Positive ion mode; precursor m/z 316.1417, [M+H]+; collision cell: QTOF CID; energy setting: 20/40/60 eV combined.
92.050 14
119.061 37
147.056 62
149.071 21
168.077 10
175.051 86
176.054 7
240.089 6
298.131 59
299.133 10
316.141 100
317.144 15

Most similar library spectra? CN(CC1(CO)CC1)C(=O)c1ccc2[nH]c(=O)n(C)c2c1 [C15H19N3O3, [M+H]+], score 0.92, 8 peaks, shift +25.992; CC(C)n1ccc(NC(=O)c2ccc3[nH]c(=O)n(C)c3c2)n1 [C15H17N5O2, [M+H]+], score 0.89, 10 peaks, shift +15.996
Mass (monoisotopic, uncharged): 315.1331
Predicted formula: C15H17N5O3
Fragment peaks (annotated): 298.131 C15H16N5O2+, 175.051 C9H7N2O2+, 147.056 C8H7N2O+
Parent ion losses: H2O (water) to 298.131
Proposed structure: COCCn1ccc(NC(=O)c2ccc3c(c2)[nH]c(=O)n3C)n1
